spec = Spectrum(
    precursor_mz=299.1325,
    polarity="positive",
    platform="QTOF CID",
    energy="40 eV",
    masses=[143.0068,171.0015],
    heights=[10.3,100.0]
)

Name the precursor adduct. [M+H]+. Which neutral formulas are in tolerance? C16H18N4S (0.0 ppm), C15H20ClFN2O (+1.4 ppm), C15H23ClN2S (-6.1 ppm), C12H18N4O5 (-8.4 ppm), C18H16F2N2 (-9.8 ppm); 32 CHNOPSFCl formulas within 10 ppm. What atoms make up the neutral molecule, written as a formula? C15H20ClFN2O. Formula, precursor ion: C15H21ClFN2O+. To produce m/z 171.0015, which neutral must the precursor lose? C7H16N2. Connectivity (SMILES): Cc1cc(C(=O)N2CCCC(C(C)N)C2)c(Cl)cc1F.
